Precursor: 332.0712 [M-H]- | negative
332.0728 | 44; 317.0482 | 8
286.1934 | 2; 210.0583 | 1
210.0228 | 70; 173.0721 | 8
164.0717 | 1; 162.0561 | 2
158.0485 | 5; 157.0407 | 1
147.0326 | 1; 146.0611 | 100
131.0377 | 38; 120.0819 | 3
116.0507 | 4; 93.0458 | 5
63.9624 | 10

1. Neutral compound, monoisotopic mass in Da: 333.0783
2. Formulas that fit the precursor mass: C15H15N3O4S (+0.4 ppm), C11H18ClF2NO6 (-1.8 ppm), C10H22Cl2N3O3P (+2.7 ppm); 42 CHNOPSFCl formulas within 5 ppm
3. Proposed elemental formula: C15H15N3O4S
4. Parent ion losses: CH3 (a methyl radical) to 317.0482
5. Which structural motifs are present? lactam; methoxy; sulfonamide; benzene ring; pyridine
6. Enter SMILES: COc1ccc(NS(=O)(=O)c2ccc3c(c2)CC(=O)N3C)cn1
7. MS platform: Orbitrap ID-X, MSn scans merged into one pseudo-MS2
8. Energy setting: stepped or merged NCE 20/40/45/60
